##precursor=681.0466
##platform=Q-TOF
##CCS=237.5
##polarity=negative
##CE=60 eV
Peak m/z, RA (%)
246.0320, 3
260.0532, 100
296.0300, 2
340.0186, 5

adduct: [2M-H]-
neutral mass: 341.0266
formula: C15H10ClF2NO4
precursor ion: C30H19Cl2F4N2O8-
fragments: 260.0532 C14H8F2NO2-
smiles: O=C(Nc1ccc(Cl)c(C(=O)O)c1)c1cccc(OC(F)F)c1
name: 2-chloro-5-[3-(difluoromethoxy)benzamido]benzoic acid
